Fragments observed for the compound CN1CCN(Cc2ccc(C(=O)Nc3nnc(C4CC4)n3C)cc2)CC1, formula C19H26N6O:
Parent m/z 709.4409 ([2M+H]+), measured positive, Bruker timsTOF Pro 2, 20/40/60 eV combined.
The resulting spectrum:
355.224 100
255.124 40
227.130 7
99.091 2
Ion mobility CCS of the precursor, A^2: 260.5
